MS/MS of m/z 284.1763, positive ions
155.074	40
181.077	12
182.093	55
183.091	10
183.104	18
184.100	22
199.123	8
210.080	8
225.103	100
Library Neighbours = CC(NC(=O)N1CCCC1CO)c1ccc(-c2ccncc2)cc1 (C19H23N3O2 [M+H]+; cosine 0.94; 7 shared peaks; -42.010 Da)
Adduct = [M+H]+
Formula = C17H21N3O
Smiles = CC(C)NC(=O)NC(C)c1ccc(-c2ccncc2)cc1
Instrument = Bruker timsTOF Pro 2
Collision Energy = 40 eV
Ccs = 182.0
